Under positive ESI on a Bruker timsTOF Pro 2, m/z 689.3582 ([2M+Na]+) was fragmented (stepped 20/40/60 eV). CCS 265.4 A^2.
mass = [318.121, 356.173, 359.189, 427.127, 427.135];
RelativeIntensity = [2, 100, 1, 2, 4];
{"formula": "C21H23N3O"}
